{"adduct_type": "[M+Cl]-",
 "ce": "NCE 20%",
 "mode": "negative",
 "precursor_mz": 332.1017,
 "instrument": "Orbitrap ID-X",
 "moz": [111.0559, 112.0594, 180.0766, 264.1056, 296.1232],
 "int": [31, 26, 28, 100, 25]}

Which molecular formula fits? C13H19N3O5.
